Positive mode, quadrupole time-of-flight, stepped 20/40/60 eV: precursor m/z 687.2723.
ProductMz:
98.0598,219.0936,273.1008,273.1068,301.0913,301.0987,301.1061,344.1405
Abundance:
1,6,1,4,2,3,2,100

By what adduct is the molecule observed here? [2M+H]+. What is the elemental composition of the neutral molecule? C18H18FN3O3. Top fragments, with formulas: 344.1405 C18H19FN3O3+. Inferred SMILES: CN1CC(C(=O)NCc2ccnc(Oc3ccc(F)cc3)c2)CC1=O.
